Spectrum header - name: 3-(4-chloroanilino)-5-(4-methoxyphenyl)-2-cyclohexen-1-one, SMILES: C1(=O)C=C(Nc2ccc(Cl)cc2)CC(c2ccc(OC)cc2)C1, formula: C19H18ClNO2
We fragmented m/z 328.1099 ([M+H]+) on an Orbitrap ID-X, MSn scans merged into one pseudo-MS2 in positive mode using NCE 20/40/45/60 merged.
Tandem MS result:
43.0179 <0.03> 90.0463 <0.03> 115.0541 <0.05> 118.0412 <0.03> 121.0647 <0.04> 130.0651 <0.03> 131.0729 <0.02> 133.0647 <0.10> 152.0260 <0.08> 158.0725 <0.06> 161.0596 <0.13> 168.0569 <0.02> 170.0726 <0.03> 173.0961 <0.04> 183.0804 <0.05> 185.0835 <0.02> 194.0367 <0.22> 201.0910 <0.08> 220.0525 <0.08> 328.1097 <1.00>
